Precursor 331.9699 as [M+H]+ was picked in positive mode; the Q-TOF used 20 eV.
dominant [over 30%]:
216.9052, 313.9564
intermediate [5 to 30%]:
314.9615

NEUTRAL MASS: 330.9611
FORMULA: C12H11BrClNO3
SMILES: O=C(NC1CC(C(=O)O)C1)c1ccc(Br)cc1Cl
NAME: (1s,3s)-3-(4-bromo-2-chlorobenzamido)cyclobutane-1-carboxylic acid
